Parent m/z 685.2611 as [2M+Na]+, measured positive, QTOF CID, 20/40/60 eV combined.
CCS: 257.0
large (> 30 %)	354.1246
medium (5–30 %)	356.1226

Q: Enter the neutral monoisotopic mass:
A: 331.1354
Q: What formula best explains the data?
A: C17H21N3O2S
Q: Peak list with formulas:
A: 354.1246 C17H21N3NaO2S+
